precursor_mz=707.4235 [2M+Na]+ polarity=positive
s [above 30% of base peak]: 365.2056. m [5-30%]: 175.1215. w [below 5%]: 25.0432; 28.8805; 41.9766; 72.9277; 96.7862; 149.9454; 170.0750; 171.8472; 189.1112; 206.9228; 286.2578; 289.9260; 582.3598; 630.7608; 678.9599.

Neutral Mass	342.2168
Formula	C18H26N6O
Fragments	365.2056 C18H26N6NaO+
Smiles	Cn1cc(CCNC(=O)NCc2ccc(N3CCCCC3)nc2)cn1
Instrument	Bruker timsTOF Pro 2
Collision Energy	20/40/60 eV combined
Ccs	258.1
